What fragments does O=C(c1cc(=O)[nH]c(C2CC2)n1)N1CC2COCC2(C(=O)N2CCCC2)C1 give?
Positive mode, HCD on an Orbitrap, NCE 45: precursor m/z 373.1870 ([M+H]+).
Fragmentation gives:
Intense (> 30 %): 68.0494 / 94.0651 / 135.0553 / 181.0609 / 192.0768 / 274.1189 / 302.1138 | Moderate (5–30 %): 67.0542 / 84.0807 / 193.1336 / 256.1080 / 373.1867
